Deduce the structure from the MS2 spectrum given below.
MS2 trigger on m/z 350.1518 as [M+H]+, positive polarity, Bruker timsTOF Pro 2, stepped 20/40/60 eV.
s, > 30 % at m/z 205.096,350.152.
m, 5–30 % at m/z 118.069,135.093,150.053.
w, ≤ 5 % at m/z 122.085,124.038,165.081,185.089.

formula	C15H22F3N3OS
groups	amide; thioether; pyrazole; trifluoromethyl
smiles	Cc1nn(CC(F)(F)F)c(C)c1C(C)C(=O)N1CCCSCC1
